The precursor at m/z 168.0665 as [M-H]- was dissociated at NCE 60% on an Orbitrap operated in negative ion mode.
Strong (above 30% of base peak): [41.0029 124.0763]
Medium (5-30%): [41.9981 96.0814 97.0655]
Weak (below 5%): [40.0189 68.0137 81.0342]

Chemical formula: C8H11NO3
Enter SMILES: CC(C)(C)c1ncc(C(=O)O)o1
